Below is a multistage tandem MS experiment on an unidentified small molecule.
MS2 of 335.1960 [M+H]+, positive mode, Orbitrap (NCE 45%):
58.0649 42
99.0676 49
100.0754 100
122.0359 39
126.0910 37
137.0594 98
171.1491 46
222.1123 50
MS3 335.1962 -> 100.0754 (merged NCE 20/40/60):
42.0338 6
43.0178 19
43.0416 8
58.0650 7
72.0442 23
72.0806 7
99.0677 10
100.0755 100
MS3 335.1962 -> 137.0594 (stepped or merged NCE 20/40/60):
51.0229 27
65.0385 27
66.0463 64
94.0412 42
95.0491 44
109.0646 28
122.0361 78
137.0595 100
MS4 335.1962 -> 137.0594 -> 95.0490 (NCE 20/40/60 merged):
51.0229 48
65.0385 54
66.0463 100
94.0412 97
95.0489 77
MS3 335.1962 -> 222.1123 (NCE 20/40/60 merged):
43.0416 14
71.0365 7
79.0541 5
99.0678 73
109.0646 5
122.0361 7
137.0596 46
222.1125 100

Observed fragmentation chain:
C18H27N2O4+ -(C13H17NO3)-> C5H10NO+
C18H27N2O4+ -(C10H18N2O2)-> C8H9O2+ -(C2H2O)-> C6H7O+
C18H27N2O4+ -(C6H11NO)-> C12H16NO3+
formula: C18H26N2O4
smiles: c1cccc(OC)c1OCC(=O)N1CCCN(C2CCOC2)CC1
